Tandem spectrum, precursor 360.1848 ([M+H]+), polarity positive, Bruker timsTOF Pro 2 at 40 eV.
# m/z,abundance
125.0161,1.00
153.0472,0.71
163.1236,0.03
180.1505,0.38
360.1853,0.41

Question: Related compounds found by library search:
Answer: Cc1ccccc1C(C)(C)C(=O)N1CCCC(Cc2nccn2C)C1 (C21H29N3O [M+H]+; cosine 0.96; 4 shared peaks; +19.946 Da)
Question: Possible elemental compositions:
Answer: C20H26ClN3O (+3.0 ppm), C14H28ClF2N3O3 (-3.3 ppm), C13H31ClN3O4P (+9.6 ppm), C13H25N7O3S (+9.9 ppm); 51 CHNOPSFCl formulas within 10 ppm
Question: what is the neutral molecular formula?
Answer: C20H26ClN3O
Question: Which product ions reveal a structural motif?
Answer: 125.0161 = chlorobenzyl
Question: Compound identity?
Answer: 2-(2-chlorophenyl)-2-methyl-1-{3-[(1-methyl-1H-imidazol-2-yl)methyl]piperidin-1-yl}propan-1-one
Question: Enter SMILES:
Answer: Cn1ccnc1CC1CCCN(C(=O)C(C)(C)c2ccccc2Cl)C1
